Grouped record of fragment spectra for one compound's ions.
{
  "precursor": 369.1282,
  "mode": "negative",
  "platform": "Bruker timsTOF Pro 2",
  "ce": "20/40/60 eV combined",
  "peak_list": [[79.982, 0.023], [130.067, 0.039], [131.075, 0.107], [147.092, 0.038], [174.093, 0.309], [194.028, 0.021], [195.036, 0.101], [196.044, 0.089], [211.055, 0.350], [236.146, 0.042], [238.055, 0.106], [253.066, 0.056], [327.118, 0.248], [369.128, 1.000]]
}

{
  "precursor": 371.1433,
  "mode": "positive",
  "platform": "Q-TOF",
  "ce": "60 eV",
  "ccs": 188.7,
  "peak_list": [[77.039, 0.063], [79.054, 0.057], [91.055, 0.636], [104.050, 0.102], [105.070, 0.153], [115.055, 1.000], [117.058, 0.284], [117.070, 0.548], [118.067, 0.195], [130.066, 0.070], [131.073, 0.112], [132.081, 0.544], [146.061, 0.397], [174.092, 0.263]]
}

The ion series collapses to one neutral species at 370.1355 from 369.1282 as [M-H]-; 370.1360 from 371.1433 as [M+H]+.
FORMULA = C20H22N2O3S
FRAGMENTS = from the [M+H]+ precursor, 146.061 C9H8NO+; 132.081 C9H10N+; 117.070 C9H9+; 115.055 C9H7+; 91.055 C7H7+
SMILES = CC(=O)N1CCCc2ccc(S(=O)(=O)NCC3Cc4ccccc43)cc21
